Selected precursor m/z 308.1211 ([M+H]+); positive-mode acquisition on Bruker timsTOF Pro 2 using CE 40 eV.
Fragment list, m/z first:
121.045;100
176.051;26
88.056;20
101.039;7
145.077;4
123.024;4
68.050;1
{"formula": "C15H15F2N3O2", "fragments": "176.051 C10H7FNO+; 145.077 C6H10FN2O+; 88.056 C4H7FN+", "smiles": "NC(=O)C1CC(F)CN1Cc1ncc(-c2ccccc2F)o1"}
